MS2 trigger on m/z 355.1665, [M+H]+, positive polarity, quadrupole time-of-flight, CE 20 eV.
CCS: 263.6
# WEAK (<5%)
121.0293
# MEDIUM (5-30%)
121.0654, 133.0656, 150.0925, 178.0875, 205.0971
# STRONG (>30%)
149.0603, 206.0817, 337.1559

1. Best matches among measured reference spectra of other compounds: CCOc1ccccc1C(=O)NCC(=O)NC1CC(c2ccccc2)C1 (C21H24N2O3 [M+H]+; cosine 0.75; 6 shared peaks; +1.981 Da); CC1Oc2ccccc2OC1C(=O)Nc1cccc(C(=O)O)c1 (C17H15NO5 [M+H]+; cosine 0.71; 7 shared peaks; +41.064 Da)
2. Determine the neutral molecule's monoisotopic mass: 354.1580
3. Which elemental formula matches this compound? C20H22N2O4
4. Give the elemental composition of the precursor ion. C20H23N2O4+
5. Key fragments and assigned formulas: 337.1559 C20H21N2O3+, 206.0817 C11H12NO3+, 149.0603 C9H9O2+
6. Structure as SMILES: C(=O)(NCC(=O)NC1c2ccccc2CC1O)c1ccccc1OCC
